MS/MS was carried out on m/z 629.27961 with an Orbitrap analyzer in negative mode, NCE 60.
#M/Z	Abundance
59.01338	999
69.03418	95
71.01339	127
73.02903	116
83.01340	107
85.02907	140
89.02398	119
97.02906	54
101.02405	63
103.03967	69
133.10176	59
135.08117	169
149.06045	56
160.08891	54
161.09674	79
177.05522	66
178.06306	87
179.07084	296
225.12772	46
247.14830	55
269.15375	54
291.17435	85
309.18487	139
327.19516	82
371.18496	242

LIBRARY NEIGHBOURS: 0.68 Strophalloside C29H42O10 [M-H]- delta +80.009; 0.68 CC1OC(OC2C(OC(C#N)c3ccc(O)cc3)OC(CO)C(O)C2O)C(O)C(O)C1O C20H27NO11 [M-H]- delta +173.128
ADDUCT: [M+HCOO]-
NEUTRAL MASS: 584.2833
FORMULA: C29H44O12
FRAGMENTS: 371.18496 C22H27O5-; 179.07084 C10H11O3-; 135.08117 C9H11O-; 89.02398 C3H5O3-; 85.02907 C4H5O2-; 73.02903 C3H5O2-; 71.01339 C3H3O2-; 59.01338 C2H3O2-
DIAGNOSTIC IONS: 59.01338 = acetate or sugar cross-ring ion
NP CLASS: Terpenoids; Steroids
SMILES: CC1OC(OC2CC(O)C3(CO)C4C(O)CC5(C)C(C6=CC(=O)OC6)CCC5(O)C4CCC3(O)C2)C(O)C(O)C1O
NAME: ouabain
